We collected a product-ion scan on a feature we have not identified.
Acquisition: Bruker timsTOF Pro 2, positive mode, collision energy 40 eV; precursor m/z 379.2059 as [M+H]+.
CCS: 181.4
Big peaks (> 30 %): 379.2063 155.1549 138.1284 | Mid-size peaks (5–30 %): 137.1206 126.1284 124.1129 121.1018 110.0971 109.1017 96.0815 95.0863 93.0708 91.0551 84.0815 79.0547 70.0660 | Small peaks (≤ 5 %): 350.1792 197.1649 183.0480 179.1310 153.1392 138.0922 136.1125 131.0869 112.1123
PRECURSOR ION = C20H31N2O3S+
FORMULA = C20H30N2O3S
SMILES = O=C(CS(=O)(=O)CCCc1ccccc1)N1CCCC2CNCCCC21
